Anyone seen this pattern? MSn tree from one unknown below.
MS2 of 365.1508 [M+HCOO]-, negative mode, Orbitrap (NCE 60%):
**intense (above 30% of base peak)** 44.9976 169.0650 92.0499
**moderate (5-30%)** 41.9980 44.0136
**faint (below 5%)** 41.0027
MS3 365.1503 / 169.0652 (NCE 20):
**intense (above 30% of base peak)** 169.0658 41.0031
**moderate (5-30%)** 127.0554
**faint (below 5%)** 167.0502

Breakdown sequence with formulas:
C21H21N2O4-, minus C9H12N2O3 gives C12H9O-
Formula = C20H20N2O2
Smiles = O=C(NCCC(O)c1cccc2ccccc12)Nc1ccccc1
